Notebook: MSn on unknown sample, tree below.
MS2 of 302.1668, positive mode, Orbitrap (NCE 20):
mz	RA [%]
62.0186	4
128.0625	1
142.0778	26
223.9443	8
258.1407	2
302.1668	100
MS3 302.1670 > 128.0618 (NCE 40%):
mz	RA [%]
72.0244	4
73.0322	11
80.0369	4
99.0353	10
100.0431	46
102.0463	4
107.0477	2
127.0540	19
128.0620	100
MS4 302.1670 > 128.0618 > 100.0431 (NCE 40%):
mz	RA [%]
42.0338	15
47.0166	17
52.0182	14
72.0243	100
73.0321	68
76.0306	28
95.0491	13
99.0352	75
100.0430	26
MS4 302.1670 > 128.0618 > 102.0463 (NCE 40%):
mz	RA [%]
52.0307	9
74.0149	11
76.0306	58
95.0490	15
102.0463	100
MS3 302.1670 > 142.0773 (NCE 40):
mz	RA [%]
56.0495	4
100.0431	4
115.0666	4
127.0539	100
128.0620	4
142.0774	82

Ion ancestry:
C17H21FN3O+ -(C12H14O)-> C5H7FN3+ -(CH2N)-> C4H5FN2+
C17H21FN3O+ -(C12H14O)-> C5H7FN3+ -(C2H2)-> C3H5FN3+
C17H21FN3O+ -(C11H12O)-> C6H9FN3+
Adduct	[M+H]+
Formula	C17H20FN3O
Name	(1s,3s)-3-{[(6-ethyl-5-fluoropyrimidin-4-yl)amino]methyl}-3-phenylcyclobutan-1-ol
Smiles	CCc1ncnc(NCC2(c3ccccc3)CC(O)C2)c1F
